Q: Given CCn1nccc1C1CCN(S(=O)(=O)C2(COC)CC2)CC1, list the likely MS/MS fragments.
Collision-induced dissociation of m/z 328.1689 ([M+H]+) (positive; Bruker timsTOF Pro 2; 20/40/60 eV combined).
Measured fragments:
{"moz": [95.0618, 109.0768, 110.0970, 121.0769, 123.0926, 135.0925, 137.1082, 149.1085, 151.1239, 178.1349, 204.1505, 232.1812, 296.1432, 328.1696], "relInt": [46, 55, 33, 73, 104, 38, 102, 32, 24, 25, 116, 579, 40, 999], "assignment": ["C5H7N2+", "C6H9N2+", "", "C7H9N2+", "C7H11N2+", "C8H11N2+", "C8H13N2+", "C9H13N2+", "C9H15N2+", "C10H16N3+", "", "", "C14H22N3O2S+", "C15H26N3O3S+"]}
